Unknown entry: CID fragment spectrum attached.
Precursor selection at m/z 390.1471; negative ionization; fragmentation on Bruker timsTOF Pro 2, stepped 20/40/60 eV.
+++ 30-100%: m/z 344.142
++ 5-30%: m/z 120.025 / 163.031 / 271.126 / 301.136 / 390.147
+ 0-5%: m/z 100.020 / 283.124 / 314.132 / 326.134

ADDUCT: [M+HCOO]-
PRECURSOR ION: C19H21FN3O5-
FRAGMENTS: 344.142 C18H19FN3O3-; 301.136 C17H18FN2O2-; 271.126 C16H16FN2O-; 163.031 C8H4FN2O-; 120.025 C7H3FN-
FORMULA: C18H20FN3O3
SMILES: N#Cc1cc(C(=O)N2CCC(C3OCCC3C(N)=O)CC2)ccc1F
